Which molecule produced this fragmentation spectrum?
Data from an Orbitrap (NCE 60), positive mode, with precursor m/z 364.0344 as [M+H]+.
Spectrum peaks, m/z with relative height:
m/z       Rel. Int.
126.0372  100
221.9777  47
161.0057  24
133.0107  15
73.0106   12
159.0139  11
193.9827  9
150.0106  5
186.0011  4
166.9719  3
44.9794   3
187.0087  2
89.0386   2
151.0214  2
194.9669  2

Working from [M+H]+: M = 364.0344 - 1.0073 = 363.0271 Da.
Formula: C16H14ClN3OS2, +1.2 ppm, RDBE 11 (one of 70 candidates at 5 ppm).
Product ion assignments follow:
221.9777 C10H5ClNOS+, loss of C6H10N2S
193.9827 C9H5ClNS+, loss of C7H10N2OS
186.0011 C10H4NOS+, loss of C6H11ClN2S
159.0139 C9H5NS+, loss of C7H10ClN2OS
126.0372 C6H8NS+, loss of C10H7ClN2OS
The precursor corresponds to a C16H14ClN3OS2 species with structure c1(C)csc(CCNC(=O)c2sc(Cl)nc2-c2ccccc2)n1.
